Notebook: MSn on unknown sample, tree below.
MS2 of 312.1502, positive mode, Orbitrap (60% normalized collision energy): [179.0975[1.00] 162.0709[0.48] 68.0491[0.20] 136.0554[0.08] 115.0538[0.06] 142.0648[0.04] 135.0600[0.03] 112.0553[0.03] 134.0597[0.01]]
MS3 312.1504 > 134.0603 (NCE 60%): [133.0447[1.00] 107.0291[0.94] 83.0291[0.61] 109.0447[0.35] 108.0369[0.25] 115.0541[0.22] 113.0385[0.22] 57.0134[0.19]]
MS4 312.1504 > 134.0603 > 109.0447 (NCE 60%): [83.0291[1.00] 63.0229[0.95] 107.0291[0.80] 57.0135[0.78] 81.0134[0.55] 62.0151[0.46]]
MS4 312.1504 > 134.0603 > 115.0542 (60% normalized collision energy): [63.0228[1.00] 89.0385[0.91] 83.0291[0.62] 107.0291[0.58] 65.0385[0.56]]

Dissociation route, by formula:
C18H19FN3O+ -(C10H11FN2)-> C8H8NO+
1. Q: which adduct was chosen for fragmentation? [M+H]+
2. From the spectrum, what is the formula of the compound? C18H18FN3O
3. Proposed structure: Cc1cccc(NC(=O)N(C2=NCCC2)c2cccc(F)c2)c1
